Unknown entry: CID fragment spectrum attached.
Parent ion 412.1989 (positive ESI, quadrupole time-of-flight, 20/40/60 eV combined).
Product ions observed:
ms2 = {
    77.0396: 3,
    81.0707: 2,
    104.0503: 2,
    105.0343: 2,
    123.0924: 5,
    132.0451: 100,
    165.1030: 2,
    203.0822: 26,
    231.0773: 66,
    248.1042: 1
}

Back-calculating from [M+H]+, 412.1989 - 1.0073 yields a neutral mass of 411.1916 Da.
Mass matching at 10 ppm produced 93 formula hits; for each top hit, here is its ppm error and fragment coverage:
C18H26FN5O5 -0.4 ppm, 100%
C19H30N3O5P -1.7 ppm, 100%
C21H25N5O4 +2.4 ppm, 100%
Candidate C21H25N5O4 preferred (+2.4 ppm, RDBE 12); candidates such as C18H26FN5O5 achieve the same coverage only with more heteroatom kinds.
Fragment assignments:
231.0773 C12H11N2O3+, loss of C9H15N3O
203.0822 C11H11N2O2+, loss of C10H15N3O2
132.0451 C8H6NO+, loss of C13H20N4O3
123.0924 C7H11N2+, loss of C14H15N3O4
Substructures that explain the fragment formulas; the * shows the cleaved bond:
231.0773 *C(=O)Cn1c(=O)n(CC)c(=O)c2ccccc21
203.0822 *Cn1c(=O)n(CC)c(=O)c2ccccc21
This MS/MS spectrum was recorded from CCn1c(=O)c2ccccc2n(CC(=O)NC2(c3noc(C)n3)CCCCC2)c1=O, which has the formula C21H25N5O4.
